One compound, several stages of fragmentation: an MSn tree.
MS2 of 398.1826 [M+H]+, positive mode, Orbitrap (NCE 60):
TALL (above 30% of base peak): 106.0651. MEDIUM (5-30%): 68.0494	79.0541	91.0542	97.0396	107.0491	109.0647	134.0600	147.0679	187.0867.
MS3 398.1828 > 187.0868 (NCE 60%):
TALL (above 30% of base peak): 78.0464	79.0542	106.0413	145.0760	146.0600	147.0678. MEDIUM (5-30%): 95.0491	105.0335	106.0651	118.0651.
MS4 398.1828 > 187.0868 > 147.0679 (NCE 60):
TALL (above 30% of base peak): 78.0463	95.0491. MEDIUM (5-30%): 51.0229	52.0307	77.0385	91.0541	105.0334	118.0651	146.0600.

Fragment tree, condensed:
C20H24N5O4+ -(C9H13N3O3)-> C11H11N2O+ -(C2H2N)-> C9H9NO+
Question: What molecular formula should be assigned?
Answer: C20H23N5O4
Question: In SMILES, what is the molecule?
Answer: CCc1nnc(C2CC(O)CN2C(=O)C2=NN(c3cccc(C)c3)C(=O)CC2)o1
